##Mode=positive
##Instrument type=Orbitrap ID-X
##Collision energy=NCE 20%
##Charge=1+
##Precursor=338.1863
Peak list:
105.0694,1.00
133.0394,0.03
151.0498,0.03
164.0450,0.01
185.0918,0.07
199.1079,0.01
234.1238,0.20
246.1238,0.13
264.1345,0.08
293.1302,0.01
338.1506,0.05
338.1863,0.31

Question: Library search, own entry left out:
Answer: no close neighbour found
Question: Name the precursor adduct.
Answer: [M+H]+
Question: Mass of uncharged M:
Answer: 337.1790
Question: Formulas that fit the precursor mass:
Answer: C20H23N3O2 (0.0 ppm), C15H26F3N3S (-2.8 ppm), C14H29Cl2N5 (-2.9 ppm), C15H23F4N3O (+3.9 ppm), C13H20FN9O (+4.6 ppm); 15 CHNOPSFCl formulas within 5 ppm
Question: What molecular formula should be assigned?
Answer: C20H23N3O2
Question: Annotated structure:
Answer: Cc1ccc(Cn2c(=O)n(CCC(C)C)c(=O)c3cccnc32)cc1
